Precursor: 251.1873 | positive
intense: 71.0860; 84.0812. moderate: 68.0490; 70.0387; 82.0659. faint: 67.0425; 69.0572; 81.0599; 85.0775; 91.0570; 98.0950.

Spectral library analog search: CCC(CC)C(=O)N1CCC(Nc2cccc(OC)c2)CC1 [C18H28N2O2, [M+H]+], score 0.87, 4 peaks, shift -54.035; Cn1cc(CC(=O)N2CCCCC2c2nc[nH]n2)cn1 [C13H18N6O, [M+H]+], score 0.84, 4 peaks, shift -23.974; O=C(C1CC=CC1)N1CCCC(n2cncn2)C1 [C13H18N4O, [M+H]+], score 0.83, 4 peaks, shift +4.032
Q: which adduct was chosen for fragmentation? [M+H]+
MolecularFormula: C13H22N4O
Candidate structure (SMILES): CCC(C)(C)C(=O)N1CCCC(n2cncn2)C1
Which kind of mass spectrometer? Bruker timsTOF Pro 2
Collision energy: 60 eV
CCS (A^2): 159.4
